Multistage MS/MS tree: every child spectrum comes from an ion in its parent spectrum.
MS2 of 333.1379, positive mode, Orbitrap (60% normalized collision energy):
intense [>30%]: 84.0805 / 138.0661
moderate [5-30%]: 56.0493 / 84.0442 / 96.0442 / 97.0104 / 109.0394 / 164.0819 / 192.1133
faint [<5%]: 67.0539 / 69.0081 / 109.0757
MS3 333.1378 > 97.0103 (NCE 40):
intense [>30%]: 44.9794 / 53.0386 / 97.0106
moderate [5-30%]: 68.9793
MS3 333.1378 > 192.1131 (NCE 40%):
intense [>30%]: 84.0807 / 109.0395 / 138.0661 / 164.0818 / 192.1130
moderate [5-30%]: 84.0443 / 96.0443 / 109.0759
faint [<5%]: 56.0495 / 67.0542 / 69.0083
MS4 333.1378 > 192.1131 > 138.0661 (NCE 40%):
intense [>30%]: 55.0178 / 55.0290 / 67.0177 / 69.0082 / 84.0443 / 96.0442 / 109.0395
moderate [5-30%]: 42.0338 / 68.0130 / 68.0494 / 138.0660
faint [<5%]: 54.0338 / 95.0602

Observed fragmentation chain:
C16H21N4O2S+ -(C11H16N4O2)-> C5H5S+
C16H21N4O2S+ -(C6H7NOS)-> C10H14N3O+ -(C4H6)-> C6H8N3O+
{"adduct": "[M+H]+", "formula": "C16H20N4O2S", "name": "N-(1-(4-methyl-6-oxo-1,6-dihydropyrimidin-2-yl)piperidin-4-yl)-2-(thiophen-2-yl)acetamide", "smiles": "Cc1cc(=O)nc(N2CCC(NC(=O)Cc3cccs3)CC2)[nH]1"}
